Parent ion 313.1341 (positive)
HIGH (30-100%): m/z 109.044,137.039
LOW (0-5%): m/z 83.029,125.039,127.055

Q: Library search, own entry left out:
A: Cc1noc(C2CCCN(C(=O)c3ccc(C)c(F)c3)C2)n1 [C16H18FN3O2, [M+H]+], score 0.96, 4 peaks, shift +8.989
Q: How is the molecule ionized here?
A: [M+H]+
Q: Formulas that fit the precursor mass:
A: C15H21ClF4 (+0.1 ppm), C18H17FN2O2 (-1.9 ppm), C9H19F2N6O2P (-2.2 ppm), C19H21O2P (-3.5 ppm), C13H20N4O3S (+3.9 ppm); 23 CHNOPSFCl formulas within 5 ppm
Q: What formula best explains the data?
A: C18H17FN2O2
Q: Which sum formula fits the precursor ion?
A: C18H18FN2O2+
Q: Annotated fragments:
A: 137.039 C8H6FO+; 125.039 C7H6FO+; 109.044 C7H6F+
Q: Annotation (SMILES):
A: Cc1cc(F)ccc1C(=O)N1Cc2ccccc2CC1C(N)=O
Q: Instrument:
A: Orbitrap ID-X
Q: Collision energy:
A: 60% (normalized)
